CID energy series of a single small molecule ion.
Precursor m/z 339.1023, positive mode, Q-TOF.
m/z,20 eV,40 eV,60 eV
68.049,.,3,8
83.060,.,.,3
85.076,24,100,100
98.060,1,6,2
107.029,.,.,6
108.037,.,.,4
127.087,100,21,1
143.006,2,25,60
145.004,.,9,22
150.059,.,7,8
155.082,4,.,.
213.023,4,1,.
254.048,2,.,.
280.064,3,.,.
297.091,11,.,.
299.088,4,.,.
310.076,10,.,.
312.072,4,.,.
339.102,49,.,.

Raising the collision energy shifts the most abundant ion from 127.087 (C6H11N2O+) to 85.076 (C4H9N2+).
adduct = [M+H]+
fragments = 297.091 C13H15ClFN4O+; 143.006 C7H5ClF+; 127.087 C6H11N2O+; 85.076 C4H9N2+
formula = C15H16ClFN4O2
smiles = CC(=O)N1CCC(N)(c2nc(Cc3cccc(Cl)c3F)no2)C1
